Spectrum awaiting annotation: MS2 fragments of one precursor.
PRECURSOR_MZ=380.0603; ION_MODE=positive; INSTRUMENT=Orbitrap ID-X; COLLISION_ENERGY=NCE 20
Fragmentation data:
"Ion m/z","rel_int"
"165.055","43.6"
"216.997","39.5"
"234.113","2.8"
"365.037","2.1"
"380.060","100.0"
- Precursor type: [M+H]+
- What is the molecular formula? C16H18BrN3O3
- Identify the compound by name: 4-bromo-1-{[1-(2,3-dimethoxybenzoyl)azetidin-3-yl]methyl}-1H-pyrazole
- What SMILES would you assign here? COc1cccc(C(=O)N2CC(Cn3cc(Br)cn3)C2)c1OC
